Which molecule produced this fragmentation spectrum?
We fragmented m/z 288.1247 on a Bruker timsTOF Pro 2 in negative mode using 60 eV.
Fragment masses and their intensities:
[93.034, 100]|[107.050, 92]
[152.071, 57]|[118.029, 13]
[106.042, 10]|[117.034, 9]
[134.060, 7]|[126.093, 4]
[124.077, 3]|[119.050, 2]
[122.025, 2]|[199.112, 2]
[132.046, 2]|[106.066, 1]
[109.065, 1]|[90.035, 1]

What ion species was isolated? [M-H]-
What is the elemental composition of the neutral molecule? C16H19NO4
SMILES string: O=C(NC1COc2ccccc21)C1CCCCC1C(=O)O
